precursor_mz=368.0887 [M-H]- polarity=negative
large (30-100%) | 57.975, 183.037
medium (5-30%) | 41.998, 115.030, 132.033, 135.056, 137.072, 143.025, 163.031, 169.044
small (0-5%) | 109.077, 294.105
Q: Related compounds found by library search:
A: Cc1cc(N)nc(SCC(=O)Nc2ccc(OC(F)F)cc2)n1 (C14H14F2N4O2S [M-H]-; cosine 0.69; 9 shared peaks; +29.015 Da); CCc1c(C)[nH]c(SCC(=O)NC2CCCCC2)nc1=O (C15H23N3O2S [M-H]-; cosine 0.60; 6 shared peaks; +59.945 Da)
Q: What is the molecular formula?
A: C16H17F2N3O3S
Q: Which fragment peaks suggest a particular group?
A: 41.998 = cyanate
Q: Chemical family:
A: Benzene and substituted derivatives / Anilides
Q: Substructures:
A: amide, thioether, benzene ring, pyrimidine
Q: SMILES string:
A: C(Sc1nc(CCC)cc(=O)[nH]1)C(=O)Nc1ccc(OC(F)F)cc1
Q: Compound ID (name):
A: MMP-9-IN-1
Q: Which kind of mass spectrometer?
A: Orbitrap ID-X
Q: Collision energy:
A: 60% (normalized)
